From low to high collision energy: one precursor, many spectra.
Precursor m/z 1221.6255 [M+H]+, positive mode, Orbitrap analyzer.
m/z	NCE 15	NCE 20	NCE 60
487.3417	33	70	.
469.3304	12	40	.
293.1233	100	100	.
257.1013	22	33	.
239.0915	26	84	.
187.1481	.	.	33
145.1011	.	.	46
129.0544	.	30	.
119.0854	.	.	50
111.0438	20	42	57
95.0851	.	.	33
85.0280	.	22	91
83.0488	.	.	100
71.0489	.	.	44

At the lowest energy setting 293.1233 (C12H21O8+) is the base peak; at the highest, 83.0488 (C5H7O+) is.
FRAGMENTS	293.1233 C12H21O8+; 257.1013 C12H17O6+; 239.0915 C12H15O5+; 129.0544 C6H9O3+; 111.0438 C6H7O2+; 85.0280 C4H5O2+; 83.0488 C5H7O+; 71.0489 C4H7O+
FORMULA	C59H96O26
CLASS	Lipids and lipid-like molecules > Prenol lipids > Terpene glycosides
NP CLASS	Terpenoids; Triterpenoids
SMILES	CC1OC(OC2C(O)COC(OC3C(C)OC(OC4C(OC(=O)C56CCC(C)(C)CC5C5=CCC7C8(C)CC(O)C(OC9OC(C)C(O)C(O)C9O)C(C)(CO)C8CCC7(C)C5(C)CC6O)OC(C)C(O)C4O)C(O)C3O)C2O)C(O)C(O)C1O
MAIN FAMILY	Asteraceae
